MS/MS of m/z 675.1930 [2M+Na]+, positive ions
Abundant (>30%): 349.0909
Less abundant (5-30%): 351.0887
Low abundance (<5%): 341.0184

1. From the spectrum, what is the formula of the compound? C14H16F2N4OS
2. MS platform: Bruker timsTOF Pro 2
3. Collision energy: 20/40/60 eV combined
4. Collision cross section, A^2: 241.2
